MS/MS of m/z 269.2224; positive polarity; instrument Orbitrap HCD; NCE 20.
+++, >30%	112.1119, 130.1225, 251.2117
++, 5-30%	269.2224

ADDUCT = [M+H]+
CANDIDATE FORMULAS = C15H28N2O2 (+0.2 ppm)
FORMULA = C15H28N2O2
FRAGMENTS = 251.2117 C15H27N2O+, 130.1225 C7H16NO+, 112.1119 C7H14N+
NEUTRAL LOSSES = H2O (water) to 251.2117
RDBE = 3
SMILES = CN(CC1(O)CCCC1)C(=O)NC1CCCCCC1
